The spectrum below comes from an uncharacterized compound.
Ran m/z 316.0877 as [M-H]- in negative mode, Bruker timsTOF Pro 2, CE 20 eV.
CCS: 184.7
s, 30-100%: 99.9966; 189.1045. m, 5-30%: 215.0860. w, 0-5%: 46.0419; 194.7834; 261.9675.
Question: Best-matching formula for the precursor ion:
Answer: C14H14N5O2S-
Question: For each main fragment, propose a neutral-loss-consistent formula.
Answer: 189.1045 C11H13N2O-, 99.9966 C2H2N3S-
Question: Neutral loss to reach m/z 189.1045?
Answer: C3HN3OS
Question: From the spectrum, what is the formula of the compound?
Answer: C14H15N5O2S
Question: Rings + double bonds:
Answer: 10
Question: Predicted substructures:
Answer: alcohol, urea, benzene ring, indole
Question: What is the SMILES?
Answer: O=C(Nc1nncs1)NC(CO)Cc1c[nH]c2ccccc12
